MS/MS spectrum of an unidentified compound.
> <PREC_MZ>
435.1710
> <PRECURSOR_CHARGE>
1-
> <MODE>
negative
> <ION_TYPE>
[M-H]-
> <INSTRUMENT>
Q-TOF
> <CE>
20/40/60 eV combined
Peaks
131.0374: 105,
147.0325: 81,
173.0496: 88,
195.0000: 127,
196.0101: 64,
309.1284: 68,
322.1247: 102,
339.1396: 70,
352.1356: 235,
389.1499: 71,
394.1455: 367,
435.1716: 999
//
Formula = C20H28N4O5S
Groups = amide, alcohol, tertiary amine, sulfonamide, benzene ring, piperazine
Smiles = c1cc(C(=O)Nc2c(C)noc2C)cc(S(=O)(=O)N2CCN(C(CC)CO)CC2)c1
